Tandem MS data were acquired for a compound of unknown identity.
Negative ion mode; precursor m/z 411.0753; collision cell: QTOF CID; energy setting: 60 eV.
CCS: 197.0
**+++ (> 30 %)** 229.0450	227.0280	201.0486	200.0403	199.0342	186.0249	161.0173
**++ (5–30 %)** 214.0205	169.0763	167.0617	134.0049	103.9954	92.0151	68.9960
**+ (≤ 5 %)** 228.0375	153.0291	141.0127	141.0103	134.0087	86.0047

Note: [M-H]- assumed; M = 411.0753 + 1.0073 = 412.0826 Da.
Of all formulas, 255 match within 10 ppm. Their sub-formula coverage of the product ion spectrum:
C25H11F3N2O +0.6 ppm, 100%
C15H9F5N8O +1.5 ppm, 100%
C17H15F3N4O3S +2.1 ppm, 100%
Fragments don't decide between C17H15F3N4O3S and C25H11F3N2O here. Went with C17H15F3N4O3S (+2.1 ppm, RDBE 11).
How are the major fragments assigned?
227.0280 C12H7N2OS-, loss of C5H7F3N2O2
161.0173 C5H3F2N2O2-, loss of C12H11FN2OS
153.0291 C4H4F3N2O-, loss of C13H10N2O2S
103.9954 C3F2NO-, loss of C14H14FN3O2S
68.9960 CF3-, loss of C16H14N4O3S
Product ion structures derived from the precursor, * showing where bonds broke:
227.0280 *c1sc2nc(-c3ccco3)nc(C)c2c1C
153.0291 *NCC(=O)NCC(F)(F)F
68.9960 *C(F)(F)F
The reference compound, Cc1nc(-c2ccco2)nc2sc(C(=O)NCC(=O)NCC(F)(F)F)c(C)c12, has the formula C17H15F3N4O3S.
